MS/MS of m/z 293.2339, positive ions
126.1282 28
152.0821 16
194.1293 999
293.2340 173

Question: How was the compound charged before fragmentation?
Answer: [M+H]+
Question: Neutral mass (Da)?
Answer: 292.2263
Question: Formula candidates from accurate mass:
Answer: C16H28N4O (+1.1 ppm), C13H29FN4O2 (-2.8 ppm), C14H33N2O2P (-4.6 ppm), C15H33ClN2O (-5.2 ppm), C15H32O5 (+5.6 ppm); 6 CHNOPSFCl formulas within 10 ppm
Question: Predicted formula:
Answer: C16H28N4O
Question: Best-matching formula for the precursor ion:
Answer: C16H29N4O+
Question: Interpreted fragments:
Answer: 194.1293 C10H16N3O+
Question: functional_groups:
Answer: amide, tertiary amine, pyrazole
Question: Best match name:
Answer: N-[2-(azepan-1-yl)ethyl]-4-methyl-N-propyl-1H-pyrazole-3-carboxamide
Question: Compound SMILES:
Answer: CCCN(CCN1CCCCCC1)C(=O)c1n[nH]cc1C
Question: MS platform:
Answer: Bruker timsTOF Pro 2
Question: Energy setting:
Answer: 20 eV
Question: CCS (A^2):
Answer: 172.3
